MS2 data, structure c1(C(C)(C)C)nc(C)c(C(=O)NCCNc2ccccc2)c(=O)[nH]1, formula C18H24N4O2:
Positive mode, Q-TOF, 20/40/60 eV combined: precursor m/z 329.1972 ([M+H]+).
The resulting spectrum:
abundant (over 30%): 192.1139 [C10H14N3O+]; 236.1402 [C12H18N3O2+]
less abundant (5 to 30%): 84.0810; 112.0398; 125.1080 [C7H13N2+]; 153.0666; 162.0670 [C8H8N3O+]; 177.0902; 193.1028; 329.1976 [C18H25N4O2+]
low abundance (up to 5%): 120.0815 [C8H10N+]; 151.0872 [C8H11N2O+]; 176.0830 [C9H10N3O+]; 311.1869 [C18H23N4O+]
CCS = 188.5
